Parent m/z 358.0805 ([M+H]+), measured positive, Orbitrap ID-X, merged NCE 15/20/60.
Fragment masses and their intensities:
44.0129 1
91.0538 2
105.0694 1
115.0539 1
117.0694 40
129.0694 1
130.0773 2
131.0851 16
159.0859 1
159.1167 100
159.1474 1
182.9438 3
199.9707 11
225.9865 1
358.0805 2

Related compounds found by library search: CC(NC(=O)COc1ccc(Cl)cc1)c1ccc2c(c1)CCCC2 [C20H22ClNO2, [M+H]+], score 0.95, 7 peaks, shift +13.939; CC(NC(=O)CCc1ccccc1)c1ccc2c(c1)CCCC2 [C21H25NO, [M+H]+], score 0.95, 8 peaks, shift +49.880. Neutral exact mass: 357.0728. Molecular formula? C19H20BrNO. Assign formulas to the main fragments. 199.9707 C7H7BrNO+; 182.9438 C7H4BrO+; 159.1167 C12H15+; 131.0851 C10H11+; 117.0694 C9H9+. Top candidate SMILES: CC(NC(=O)c1ccc(Br)cc1)c1ccc2c(c1)CCCC2.
